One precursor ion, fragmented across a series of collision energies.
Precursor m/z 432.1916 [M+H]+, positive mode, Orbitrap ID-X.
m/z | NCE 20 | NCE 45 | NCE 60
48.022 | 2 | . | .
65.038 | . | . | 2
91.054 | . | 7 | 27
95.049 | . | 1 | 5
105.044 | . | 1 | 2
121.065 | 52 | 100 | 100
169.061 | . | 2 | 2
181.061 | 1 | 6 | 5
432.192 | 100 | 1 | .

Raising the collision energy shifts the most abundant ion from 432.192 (C25H26N3O4+) to 121.065 (C8H9O+).
1. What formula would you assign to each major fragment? 121.065 C8H9O+; 91.054 C7H7+
2. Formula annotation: C25H25N3O4
3. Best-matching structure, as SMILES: n1(C)cc(OCc2cccc(OC)c2)c(=O)cc1C(=O)NCCc1c[nH]c2ccccc12
